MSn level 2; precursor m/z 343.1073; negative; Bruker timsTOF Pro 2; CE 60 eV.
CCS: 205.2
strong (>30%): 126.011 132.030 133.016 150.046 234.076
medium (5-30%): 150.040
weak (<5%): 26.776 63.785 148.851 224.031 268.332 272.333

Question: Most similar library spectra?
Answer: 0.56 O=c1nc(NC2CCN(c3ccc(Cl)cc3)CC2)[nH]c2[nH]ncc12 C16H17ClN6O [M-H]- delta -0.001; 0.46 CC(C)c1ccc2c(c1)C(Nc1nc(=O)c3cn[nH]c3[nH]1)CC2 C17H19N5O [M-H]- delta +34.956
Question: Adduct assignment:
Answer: [M-H]-
Question: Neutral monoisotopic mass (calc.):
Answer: 344.1152
Question: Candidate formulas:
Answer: C7H18F5N6O2P (-0.9 ppm), C16H17ClN6O (-1.9 ppm), C13H20N4O5S (-2.5 ppm), C13H17F5N2O3 (-3.9 ppm), C12H20F3N2O4P (+9.6 ppm); 78 CHNOPSFCl formulas within 10 ppm
Question: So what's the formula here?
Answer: C16H17ClN6O
Question: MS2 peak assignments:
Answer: 133.016 C5HN4O-; 132.030 C5H2N5-; 126.011 C6H5ClN-
Question: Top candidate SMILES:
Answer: O=c1nc(NCC2CCN(c3ccccc3Cl)C2)[nH]c2[nH]ncc12
